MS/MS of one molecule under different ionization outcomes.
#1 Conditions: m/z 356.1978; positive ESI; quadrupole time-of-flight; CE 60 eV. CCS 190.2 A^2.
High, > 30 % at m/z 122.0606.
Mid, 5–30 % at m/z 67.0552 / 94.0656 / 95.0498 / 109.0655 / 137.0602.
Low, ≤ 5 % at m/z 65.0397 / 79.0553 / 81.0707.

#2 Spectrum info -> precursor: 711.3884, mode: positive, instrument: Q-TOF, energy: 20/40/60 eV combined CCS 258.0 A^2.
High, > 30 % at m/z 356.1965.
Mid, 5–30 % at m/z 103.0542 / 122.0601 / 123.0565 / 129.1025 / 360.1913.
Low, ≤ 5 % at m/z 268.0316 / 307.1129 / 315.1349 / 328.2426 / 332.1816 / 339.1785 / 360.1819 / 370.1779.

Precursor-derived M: 355.1905 from 356.1978 as [M+H]+; 355.1906 from 711.3884 as [2M+H]+.
Deduce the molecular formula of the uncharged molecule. C20H25N3O3
Can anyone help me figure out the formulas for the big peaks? from the [M+H]+ precursor, 137.0602 C8H9O2+; 122.0606 C7H8NO+; 109.0655 C7H9O+; 95.0498 C6H7O+; 94.0656 C6H8N+
Candidate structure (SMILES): Cc1oc(C)c(C(=O)N2CC3CC2CN3C(=O)c2cc(C)n(C)c2)c1C
